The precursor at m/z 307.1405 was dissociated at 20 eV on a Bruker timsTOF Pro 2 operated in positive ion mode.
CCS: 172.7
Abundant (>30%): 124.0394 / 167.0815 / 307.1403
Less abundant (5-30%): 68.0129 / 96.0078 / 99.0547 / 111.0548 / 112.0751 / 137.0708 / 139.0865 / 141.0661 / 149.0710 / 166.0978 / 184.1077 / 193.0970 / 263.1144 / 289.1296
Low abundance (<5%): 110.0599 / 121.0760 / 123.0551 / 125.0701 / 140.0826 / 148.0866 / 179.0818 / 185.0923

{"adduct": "[M+H]+", "formula": "C14H18N4O4", "smiles": "CCc1nocc1C(=O)NC1COCC1Oc1cnn(C)c1"}
